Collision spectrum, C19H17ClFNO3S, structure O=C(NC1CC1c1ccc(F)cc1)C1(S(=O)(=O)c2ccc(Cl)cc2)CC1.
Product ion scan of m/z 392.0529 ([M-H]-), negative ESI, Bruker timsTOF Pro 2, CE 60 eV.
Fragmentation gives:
MINOR (0-5%): 252.0475
MODERATE (5-30%): 174.9622 [C6H4ClO2S-]
MAJOR (30-100%): 111.0008 [C6H4Cl-]
Ion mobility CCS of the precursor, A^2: 206.5
